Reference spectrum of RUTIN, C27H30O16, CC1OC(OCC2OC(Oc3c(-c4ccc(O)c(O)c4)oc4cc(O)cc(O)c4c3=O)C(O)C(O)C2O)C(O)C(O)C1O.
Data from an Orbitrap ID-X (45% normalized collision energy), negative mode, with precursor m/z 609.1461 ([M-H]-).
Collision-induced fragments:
[300.0265,100] (C15H8O7-)
[301.0343,26] (C15H9O7-)
[271.0236,10] (C14H7O6-)
[151.0029,7] (C7H3O4-)
[255.0285,6] (C14H7O5-)
[178.9976,6]
